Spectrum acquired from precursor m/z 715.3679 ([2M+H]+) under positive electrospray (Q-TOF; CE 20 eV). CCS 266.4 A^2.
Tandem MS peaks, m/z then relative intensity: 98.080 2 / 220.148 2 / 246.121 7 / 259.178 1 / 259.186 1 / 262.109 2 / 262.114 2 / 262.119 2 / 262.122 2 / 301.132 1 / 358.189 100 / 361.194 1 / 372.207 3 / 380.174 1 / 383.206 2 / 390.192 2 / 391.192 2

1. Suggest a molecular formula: C18H23N5O3
2. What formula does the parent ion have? C36H47N10O6+
3. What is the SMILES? c1nc(C)oc1CNC(=O)C1CC(=O)N(C2CC2)C1c1cnn(C)c1C
